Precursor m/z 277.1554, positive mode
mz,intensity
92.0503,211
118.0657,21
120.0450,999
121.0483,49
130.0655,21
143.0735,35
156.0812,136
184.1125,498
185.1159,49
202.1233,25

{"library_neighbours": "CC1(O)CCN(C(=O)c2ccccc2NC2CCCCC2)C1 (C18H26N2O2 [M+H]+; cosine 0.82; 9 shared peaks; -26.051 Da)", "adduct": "[M+H]+", "neutral_mass": "276.1474", "candidate_formulas": "C12H21FN2O4 (-1.5 ppm), C15H20N2O3 (+2.6 ppm), C13H22F2N2S (+3.4 ppm), C12H24N2O3S (-9.6 ppm); 14 CHNOPSFCl formulas within 10 ppm", "formula": "C15H20N2O3", "fragments": "184.1125 C13H14N+, 156.0812 C11H10N+, 143.0735 C10H9N+, 120.0450 C7H6NO+, 92.0503 C6H6N+", "smiles": "c1(C(=O)NCC(=O)O)ccccc1NC1CCCCC1", "instrument": "Bruker timsTOF Pro 2", "collision_energy": "40 eV", "ccs": "166.7"}
